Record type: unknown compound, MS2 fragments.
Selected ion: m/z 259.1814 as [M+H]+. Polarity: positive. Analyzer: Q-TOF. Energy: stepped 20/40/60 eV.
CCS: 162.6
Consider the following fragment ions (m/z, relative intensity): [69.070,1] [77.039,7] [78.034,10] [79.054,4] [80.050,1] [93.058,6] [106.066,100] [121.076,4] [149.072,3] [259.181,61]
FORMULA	C16H22N2O
SMILES	C=CCC1(C(=O)NCCc2cccnc2)CCCC1
